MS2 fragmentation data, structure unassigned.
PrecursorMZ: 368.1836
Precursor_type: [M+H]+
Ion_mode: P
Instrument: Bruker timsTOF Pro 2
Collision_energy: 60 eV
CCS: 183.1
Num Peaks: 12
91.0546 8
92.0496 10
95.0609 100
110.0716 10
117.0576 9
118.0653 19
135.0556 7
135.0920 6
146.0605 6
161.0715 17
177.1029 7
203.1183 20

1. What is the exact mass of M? 367.1757
2. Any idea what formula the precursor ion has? C18H22N7O2+
3. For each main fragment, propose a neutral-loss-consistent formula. 203.1183 C12H15N2O+; 118.0653 C8H8N+; 95.0609 C5H7N2+
4. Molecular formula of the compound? C18H21N7O2
5. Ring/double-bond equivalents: 12
6. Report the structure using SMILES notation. CC(C(=O)Nc1cccc(NC(=O)CCCn2cncn2)c1)n1cccn1
